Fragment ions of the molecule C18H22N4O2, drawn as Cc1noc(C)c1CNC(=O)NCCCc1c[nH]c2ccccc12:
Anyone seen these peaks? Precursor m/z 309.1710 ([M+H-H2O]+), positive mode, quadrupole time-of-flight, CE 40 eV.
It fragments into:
strong (>30%): 131.0861 160.1126
medium (5-30%): 91.0546 129.0709 134.0719 162.0667
weak (<5%): 105.0704 108.0560 115.0547 116.0623 119.0862 148.0878 158.0969
CCS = 180.2
